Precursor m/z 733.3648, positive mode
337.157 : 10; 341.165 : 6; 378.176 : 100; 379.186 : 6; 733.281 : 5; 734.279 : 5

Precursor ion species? [2M+Na]+. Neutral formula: C18H24F3N3O. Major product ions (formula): 378.176 C18H24F3N3NaO+. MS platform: Bruker timsTOF Pro 2. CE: 40 eV. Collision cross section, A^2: 256.6.
